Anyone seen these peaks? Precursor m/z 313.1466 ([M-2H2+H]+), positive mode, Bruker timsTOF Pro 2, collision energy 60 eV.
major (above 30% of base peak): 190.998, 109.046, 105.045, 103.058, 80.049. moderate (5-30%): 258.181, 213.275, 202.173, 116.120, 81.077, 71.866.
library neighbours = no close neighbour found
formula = C17H21FN4O
smiles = c1(C(C)CC(=O)N2CCC(c3nnc[nH]3)CC2)ccccc1F
name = 3-(2-fluorophenyl)-1-[4-(4H-1,2,4-triazol-3-yl)piperidin-1-yl]butan-1-one
